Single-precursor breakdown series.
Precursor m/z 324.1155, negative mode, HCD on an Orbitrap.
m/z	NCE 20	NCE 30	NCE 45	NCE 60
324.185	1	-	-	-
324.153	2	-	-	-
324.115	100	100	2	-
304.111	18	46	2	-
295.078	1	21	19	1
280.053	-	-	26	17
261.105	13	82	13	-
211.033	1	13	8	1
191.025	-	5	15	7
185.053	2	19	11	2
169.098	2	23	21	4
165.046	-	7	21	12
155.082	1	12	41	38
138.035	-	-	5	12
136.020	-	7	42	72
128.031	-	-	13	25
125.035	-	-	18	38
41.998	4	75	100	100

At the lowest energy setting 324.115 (C15H16F2N3O3-) is the base peak; at the highest, 41.998 (CNO-) is.
Question: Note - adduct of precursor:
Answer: [M-H]-
Question: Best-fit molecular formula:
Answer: C15H17F2N3O3
Question: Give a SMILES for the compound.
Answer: CCC1(CC)NC(=O)N(CC(=O)Nc2ccc(F)cc2F)C1=O
